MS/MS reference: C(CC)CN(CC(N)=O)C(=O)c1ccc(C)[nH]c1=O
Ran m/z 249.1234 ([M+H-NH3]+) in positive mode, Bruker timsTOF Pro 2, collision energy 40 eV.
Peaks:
mz,intensity,formula
136.040,100,C7H6NO2+
108.044,23,C6H6NO+
80.049,12,C5H6N+
